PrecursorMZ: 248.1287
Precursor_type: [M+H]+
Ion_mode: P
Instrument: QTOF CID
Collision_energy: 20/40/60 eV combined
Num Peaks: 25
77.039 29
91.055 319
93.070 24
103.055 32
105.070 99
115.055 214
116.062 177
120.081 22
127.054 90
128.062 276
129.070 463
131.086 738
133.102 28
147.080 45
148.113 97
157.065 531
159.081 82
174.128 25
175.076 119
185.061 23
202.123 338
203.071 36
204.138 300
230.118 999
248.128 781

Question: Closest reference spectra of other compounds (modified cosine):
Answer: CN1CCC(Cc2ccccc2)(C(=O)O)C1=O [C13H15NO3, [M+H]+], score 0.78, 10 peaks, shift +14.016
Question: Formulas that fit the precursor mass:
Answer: C7H17N7OS (-0.4 ppm), C14H17NO3 (+2.3 ppm), C12H19F2NS (+3.2 ppm), C12H14FN5 (-7.7 ppm); 9 CHNOPSFCl formulas within 10 ppm
Question: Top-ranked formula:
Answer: C14H17NO3
Question: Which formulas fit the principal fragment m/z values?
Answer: 230.118 C14H16NO2+; 202.123 C13H16NO+; 157.065 C11H9O+; 131.086 C10H11+; 129.070 C10H9+
Question: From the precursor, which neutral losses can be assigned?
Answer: H2O (water) to 230.118; CH2O2 (formic acid (or H2O + CO)) to 202.123
Question: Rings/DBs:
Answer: 7
Question: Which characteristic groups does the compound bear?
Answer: carboxylic acid; lactam; benzene ring
Question: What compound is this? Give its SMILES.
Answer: CCN1C(=O)CC(C(=O)O)C1c1cccc(C)c1
